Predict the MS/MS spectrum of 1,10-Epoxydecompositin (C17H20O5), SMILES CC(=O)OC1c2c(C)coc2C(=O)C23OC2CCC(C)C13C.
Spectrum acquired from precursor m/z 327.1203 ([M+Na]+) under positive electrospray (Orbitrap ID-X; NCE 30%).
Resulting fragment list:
<mzs>173.0965 175.0755 185.0964 187.1115 199.1120 212.0836 215.1068 217.1228 227.1069 267.0997 327.1207</mzs>
<intensities>7 43 7 9 17 25 16 8 96 23 100</intensities>
